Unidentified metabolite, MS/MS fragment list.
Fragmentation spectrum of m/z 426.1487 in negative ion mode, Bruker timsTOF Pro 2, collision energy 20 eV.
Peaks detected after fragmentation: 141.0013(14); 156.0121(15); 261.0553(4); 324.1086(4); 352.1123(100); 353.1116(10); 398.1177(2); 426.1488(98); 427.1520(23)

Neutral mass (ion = [M-H]-): 426.1487 + 1.0073 = 427.1560 Da.
Even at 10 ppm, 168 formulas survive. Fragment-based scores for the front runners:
C17H26ClN7O2S +0.6 ppm, 87%
C22H25N3O4S -1.4 ppm, 87%
C13H27FN7O4PS -1.7 ppm, 87%
C20H19F2N7O2 -2.0 ppm, 87%
C13H25N5O11 +2.2 ppm, 85%
On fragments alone C22H25N3O4S and C20H19F2N7O2 are a draw. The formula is C22H25N3O4S (-1.4 ppm, RDBE 12).
Fragment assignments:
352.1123 C19H18N3O2S-, loss of C3H6O2 (methyl acetate or propionic acid)
156.0121 C6H6NO2S-, loss of C16H18N2O2
141.0013 C6H5O2S-, loss of C16H19N3O2
Each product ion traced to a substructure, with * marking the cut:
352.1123 *C(NS(=O)(=O)c1ccccc1)c1c(C)nn(Cc2ccccc2)c1C
156.0121 *NS(=O)(=O)c1ccccc1
141.0013 *S(=O)(=O)c1ccccc1
The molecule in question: ethyl 2-benzenesulfonamido-2-(1-benzyl-3,5-dimethyl-1H-pyrazol-4-yl)acetate (C22H25N3O4S), SMILES c1(Cn2nc(C)c(C(NS(=O)(=O)c3ccccc3)C(=O)OCC)c2C)ccccc1.
